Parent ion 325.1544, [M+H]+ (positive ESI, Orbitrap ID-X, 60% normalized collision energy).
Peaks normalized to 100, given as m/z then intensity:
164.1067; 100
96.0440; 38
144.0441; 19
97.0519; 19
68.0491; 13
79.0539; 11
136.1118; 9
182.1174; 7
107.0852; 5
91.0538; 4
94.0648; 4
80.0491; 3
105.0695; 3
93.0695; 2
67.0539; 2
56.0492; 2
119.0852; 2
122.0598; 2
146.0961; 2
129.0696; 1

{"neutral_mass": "324.1474", "formula": "C19H20N2O3", "fragments": "182.1174 C10H16NO2+, 164.1067 C10H14NO+, 144.0441 C9H6NO+, 136.1118 C9H14N+, 97.0519 C5H7NO+, 96.0440 C5H6NO+, 79.0539 C6H7+, 68.0491 C4H6N+", "class": "Indolecarboxylic acids and derivatives", "groups": "ester; ketone; tertiary amine; benzene ring; indole; piperidine", "smiles": "C12CC3CC(OC(=O)c4c[nH]c5ccccc45)CC(C1)N3CC2=O", "name": "dolasetron"}
